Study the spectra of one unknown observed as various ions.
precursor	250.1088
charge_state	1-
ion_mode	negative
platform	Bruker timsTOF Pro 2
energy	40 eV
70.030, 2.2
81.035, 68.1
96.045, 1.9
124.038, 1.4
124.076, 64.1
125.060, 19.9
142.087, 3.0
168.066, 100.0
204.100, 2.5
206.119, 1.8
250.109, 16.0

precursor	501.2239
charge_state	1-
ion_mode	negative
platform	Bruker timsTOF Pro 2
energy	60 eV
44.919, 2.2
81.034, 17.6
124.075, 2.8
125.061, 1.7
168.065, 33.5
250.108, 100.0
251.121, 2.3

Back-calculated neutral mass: 251.1161 from 250.1088 as [M-H]-, 251.1156 from 501.2239 as [2M-H]-.
Question: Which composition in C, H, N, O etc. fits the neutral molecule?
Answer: C13H17NO4
Question: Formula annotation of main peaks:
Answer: from the [M-H]- precursor, 168.066 C8H10NO3-; 142.087 C7H12NO2-; 125.060 C7H9O2-; 124.076 C7H10NO-; 81.035 C5H5O-
Question: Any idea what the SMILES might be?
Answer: Cc1ccoc1C(=O)NC1CCC(C(=O)O)CC1
